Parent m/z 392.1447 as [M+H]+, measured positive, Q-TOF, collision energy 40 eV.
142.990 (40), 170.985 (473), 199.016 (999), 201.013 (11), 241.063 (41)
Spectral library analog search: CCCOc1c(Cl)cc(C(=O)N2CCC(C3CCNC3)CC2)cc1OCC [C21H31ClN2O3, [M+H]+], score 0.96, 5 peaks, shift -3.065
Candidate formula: C18H24ClF2NO4
Putative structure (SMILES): CCCOc1c(Cl)cc(C(=O)N2CCOCC2CC(F)F)cc1OCC
